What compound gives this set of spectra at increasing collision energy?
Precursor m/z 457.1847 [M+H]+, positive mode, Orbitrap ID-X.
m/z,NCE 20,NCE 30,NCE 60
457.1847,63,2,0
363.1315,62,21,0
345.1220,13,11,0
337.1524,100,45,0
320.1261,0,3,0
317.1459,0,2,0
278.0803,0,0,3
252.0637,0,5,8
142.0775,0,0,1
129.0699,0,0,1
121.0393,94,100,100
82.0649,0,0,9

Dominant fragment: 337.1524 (C18H20F3N2O+) at low energy, 121.0393 (C6H5N2O+) at high energy.
1. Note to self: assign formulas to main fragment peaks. 363.1315 C19H18F3N2O2+, 345.1220 C19H16F3N2O+, 337.1524 C18H20F3N2O+, 121.0393 C6H5N2O+
2. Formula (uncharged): C24H23F3N4O2
3. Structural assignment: O=C(Nc1cccnc1)N1CCC(Cc2cccc(Oc3ccc(C(F)(F)F)cn3)c2)CC1
